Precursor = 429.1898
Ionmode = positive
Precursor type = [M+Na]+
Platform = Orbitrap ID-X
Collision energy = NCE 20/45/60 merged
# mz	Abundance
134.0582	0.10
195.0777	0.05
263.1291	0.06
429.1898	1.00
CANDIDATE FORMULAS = C23H26N4O3 (+0.2 ppm), C16H32ClN6O2P (-1.7 ppm), C18H27ClN8O (+2.3 ppm), C19H35Cl2F3O (-2.8 ppm), C22H30O7 (+3.5 ppm); 51 CHNOPSFCl formulas within 5 ppm
FORMULA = C23H26N4O3
SMILES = COc1ccccc1OCC(=O)N1CC2CN(c3nc4ccccc4n3C)CC2C1
